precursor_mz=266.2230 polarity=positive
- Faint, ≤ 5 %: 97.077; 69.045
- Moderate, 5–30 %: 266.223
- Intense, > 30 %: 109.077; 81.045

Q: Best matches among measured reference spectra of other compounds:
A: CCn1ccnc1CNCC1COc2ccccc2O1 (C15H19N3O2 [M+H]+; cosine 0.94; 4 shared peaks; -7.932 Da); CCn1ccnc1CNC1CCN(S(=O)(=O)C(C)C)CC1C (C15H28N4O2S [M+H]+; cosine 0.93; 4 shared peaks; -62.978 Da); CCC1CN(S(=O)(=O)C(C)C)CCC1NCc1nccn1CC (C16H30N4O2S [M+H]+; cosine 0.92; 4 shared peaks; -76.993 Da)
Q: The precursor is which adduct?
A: [M+H]+
Q: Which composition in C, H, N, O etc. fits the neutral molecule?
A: C15H27N3O
Q: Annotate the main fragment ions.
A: 109.077 C6H9N2+, 81.045 C4H5N2+
Q: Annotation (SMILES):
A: CCn1nccc1CNCC1CCOC1C(C)(C)C
Q: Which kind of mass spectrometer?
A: Bruker timsTOF Pro 2
Q: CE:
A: stepped 20/40/60 eV
Q: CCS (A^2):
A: 165.5
